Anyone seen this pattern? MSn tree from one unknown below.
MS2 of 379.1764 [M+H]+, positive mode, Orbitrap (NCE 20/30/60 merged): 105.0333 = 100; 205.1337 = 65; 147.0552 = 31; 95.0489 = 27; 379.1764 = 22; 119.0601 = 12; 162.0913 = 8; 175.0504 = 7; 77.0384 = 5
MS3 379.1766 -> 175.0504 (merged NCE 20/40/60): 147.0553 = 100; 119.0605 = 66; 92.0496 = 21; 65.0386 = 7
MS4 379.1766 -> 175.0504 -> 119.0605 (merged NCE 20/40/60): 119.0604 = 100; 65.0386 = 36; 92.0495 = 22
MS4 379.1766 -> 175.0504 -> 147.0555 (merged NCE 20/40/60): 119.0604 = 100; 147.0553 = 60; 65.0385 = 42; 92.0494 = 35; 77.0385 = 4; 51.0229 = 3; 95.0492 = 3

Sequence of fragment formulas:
C21H23N4O3+ -(C12H16N2O)-> C9H7N2O2+ -(C2O2)-> C7H7N2+
C21H23N4O3+ -(C12H16N2O)-> C9H7N2O2+ -(CO)-> C8H7N2O+
formula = C21H22N4O3
smiles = c1cccc(C(=O)N2CCCN(C(=O)Cn3c(=O)[nH]c4ccccc43)CC2)c1
